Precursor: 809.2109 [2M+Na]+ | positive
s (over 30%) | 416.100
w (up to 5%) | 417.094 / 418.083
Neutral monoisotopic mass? 393.1100
Give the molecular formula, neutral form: C19H15F4N3O2
Which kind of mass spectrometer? Bruker timsTOF Pro 2
CE: 40 eV
Collision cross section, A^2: 279.0
